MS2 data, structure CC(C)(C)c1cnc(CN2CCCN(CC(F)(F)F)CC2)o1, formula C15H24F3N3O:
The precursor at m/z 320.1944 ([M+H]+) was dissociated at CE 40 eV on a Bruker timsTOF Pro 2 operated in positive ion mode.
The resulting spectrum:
# strong, above 30% of base peak
195.1108 [C8H14F3N2+]; 96.0812 [C6H10N+]
# medium, 5-30%
166.0847 [C7H11F3N+]; 164.0682 [C7H9F3N+]; 152.0685 [C6H9F3N+]; 138.0916 [C8H12NO+]; 126.0526 [C4H7F3N+]; 110.0215 [C3H3F3N+]; 84.0817 [C5H10N+]; 82.0656 [C5H8N+]; 70.0658 [C4H8N+]
# weak, below 5%
167.0793 [C6H10F3N2+]; 150.0529 [C6H7F3N+]; 140.0679 [C5H9F3N+]; 138.0528 [C5H7F3N+]; 94.0652 [C6H8N+]
CCS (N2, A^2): 174.2
